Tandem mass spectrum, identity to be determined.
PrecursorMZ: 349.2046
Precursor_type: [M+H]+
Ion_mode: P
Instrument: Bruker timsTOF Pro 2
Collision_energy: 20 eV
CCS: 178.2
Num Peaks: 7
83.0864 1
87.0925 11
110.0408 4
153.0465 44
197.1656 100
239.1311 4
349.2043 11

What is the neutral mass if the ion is [M+H]+? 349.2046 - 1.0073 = 348.1973 Da.
Mass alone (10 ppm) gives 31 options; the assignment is C18H25FN4O2, error +3.4 ppm, RDBE 8.
Interpreting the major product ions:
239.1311 C11H16FN4O+, loss of C7H10O
197.1656 C11H21N2O+, loss of C7H5FN2O
153.0465 C7H6FN2O+, loss of C11H20N2O
110.0408 C6H5FN+, loss of C12H21N3O2
87.0925 C4H11N2+, loss of C14H15FN2O2
What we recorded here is 4-cyclohexanecarbonyl-N-[(5-fluoropyridin-2-yl)methyl]piperazine-1-carboxamide, with formula C18H25FN4O2 and SMILES O=C(NCc1ccc(F)cn1)N1CCN(C(=O)C2CCCCC2)CC1.
